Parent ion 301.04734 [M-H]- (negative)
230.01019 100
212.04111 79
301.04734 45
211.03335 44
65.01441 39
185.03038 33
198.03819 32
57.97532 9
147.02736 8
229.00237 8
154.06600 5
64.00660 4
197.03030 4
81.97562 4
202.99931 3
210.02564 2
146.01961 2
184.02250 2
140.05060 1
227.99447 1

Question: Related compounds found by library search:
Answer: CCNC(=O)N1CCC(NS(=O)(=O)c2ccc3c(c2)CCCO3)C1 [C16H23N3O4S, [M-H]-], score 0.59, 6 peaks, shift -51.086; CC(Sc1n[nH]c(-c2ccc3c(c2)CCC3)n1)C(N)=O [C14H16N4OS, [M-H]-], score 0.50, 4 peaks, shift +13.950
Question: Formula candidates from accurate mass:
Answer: C15H14N2OS2 (-0.5 ppm), C8H16Cl2N4O4 (-0.8 ppm), C11H17ClF2O3S (-2.9 ppm), C17H15ClOS (+4.6 ppm); 30 CHNOPSFCl formulas within 5 ppm
Question: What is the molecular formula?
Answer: C15H14N2OS2
Question: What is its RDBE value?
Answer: 10
Question: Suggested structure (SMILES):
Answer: CCn1c(=S)[nH]c2scc(-c3ccc(C)cc3)c2c1=O
Question: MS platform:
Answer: Orbitrap ID-X, MSn scans merged into one pseudo-MS2
Question: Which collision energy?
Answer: merged NCE 20/40/60
